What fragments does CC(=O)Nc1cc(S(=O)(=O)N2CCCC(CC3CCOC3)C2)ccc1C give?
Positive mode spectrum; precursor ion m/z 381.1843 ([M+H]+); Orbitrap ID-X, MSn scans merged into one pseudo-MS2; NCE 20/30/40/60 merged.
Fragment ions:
58.0651 15 C3H8N+
82.0650 16 C5H8N+
84.0807 60 C5H10N+
96.0807 53 C6H10N+
138.1277 76 C9H16N+
152.1433 67 C10H18N+
168.1383 100 C10H18NO+
169.1462 24 C10H19NO+
